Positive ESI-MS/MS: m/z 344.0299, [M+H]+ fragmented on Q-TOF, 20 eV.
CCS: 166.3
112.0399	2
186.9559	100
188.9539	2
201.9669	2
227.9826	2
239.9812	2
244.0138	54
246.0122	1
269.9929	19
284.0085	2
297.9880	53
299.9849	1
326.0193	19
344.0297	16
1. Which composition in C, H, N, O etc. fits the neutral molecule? C14H15BrFNO3
2. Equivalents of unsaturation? 7
3. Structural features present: carboxylic acid; amide; benzene ring; aryl fluoride; aryl bromide
4. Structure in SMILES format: CC(C(=O)O)C(=O)N(Cc1cc(Br)ccc1F)C1CC1
5. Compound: 2-{[(5-bromo-2-fluorophenyl)methyl](cyclopropyl)carbamoyl}-2-methylacetic acid
